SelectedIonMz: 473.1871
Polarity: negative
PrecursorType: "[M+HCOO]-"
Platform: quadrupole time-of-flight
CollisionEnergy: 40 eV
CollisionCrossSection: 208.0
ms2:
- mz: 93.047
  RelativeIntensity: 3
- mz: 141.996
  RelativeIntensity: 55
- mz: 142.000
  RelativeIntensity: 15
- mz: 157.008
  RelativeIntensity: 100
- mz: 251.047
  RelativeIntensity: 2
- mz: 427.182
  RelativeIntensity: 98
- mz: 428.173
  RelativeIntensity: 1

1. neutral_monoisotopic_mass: 428.1882
2. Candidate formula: C22H28N4O3S
3. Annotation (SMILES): O=C(NCCN1CCc2ccccc2C1)C1CCN(S(=O)(=O)c2cccnc2)CC1
